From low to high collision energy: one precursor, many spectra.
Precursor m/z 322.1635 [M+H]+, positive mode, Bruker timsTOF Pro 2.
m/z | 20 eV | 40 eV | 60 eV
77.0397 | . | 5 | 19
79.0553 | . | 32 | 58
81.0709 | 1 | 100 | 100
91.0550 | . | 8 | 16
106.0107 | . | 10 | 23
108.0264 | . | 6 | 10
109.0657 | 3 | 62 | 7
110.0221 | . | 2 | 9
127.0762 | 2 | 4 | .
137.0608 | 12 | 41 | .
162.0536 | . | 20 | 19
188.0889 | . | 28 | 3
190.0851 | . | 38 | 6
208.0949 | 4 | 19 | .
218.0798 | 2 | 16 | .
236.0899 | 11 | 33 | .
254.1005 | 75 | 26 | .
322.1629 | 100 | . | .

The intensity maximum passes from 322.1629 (C15H23F3NO3+) at low energy to 81.0709 (C6H9+) at high energy.
{"fragments": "254.1005 C10H15F3NO3+; 236.0899 C10H13F3NO2+; 218.0798 C10H11F3NO+; 208.0949 C9H13F3NO+; 190.0851 C11H12NO2+; 162.0536 C7H7F3N+; 106.0107 C3H2F2NO+; 81.0709 C6H9+", "formula": "C15H22F3NO3", "smiles": "O=C(O)C1CCC(C(=O)N(CC2CCC2)CC(F)(F)F)CC1"}
